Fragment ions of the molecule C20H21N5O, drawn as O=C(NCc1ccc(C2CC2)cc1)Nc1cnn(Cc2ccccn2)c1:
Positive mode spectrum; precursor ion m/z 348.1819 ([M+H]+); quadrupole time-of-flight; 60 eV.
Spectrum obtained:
peak_mz, Rel. Int., annotation
131.086, 42, C10H11+
129.070, 17, C10H9+
128.062, 9, C10H8+
127.055, 3, C10H7+
116.062, 53, C9H8+
115.055, 35, C9H7+
105.070, 5, C8H9+
103.055, 7, C8H7+
92.050, 32, C6H6N+
91.054, 100, C7H7+
65.039, 5, 
Collision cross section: 191.4
